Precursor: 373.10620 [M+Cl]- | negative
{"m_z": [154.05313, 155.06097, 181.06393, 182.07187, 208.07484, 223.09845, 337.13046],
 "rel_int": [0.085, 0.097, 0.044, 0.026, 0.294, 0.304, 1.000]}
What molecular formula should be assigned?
C18H18N4O3
Can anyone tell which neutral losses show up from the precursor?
ClH (hydrogen chloride) to 337.13046
Structural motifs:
amide; alcohol; benzene ring; pyridine; pyrazole
Write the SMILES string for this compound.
Cc1nn(-c2ccccc2)c2ncc(NC(=O)C3(O)CCOC3)cc12
Instrument:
Orbitrap ID-X
Energy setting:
merged NCE 15/20/60
